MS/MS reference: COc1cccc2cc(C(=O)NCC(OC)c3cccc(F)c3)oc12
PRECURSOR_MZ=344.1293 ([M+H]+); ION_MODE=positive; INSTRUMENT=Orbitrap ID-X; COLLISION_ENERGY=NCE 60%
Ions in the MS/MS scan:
TALL (>30%)	175.0390 [C10H7O3+]
MEDIUM (5-30%)	89.0382 [C7H5+]; 91.0539 [C7H7+]; 117.0332 [C8H5O+]; 119.0489 [C8H7O+]; 135.0438 [C8H7O2+]
SHORT (<5%)	147.0439 [C9H7O2+]
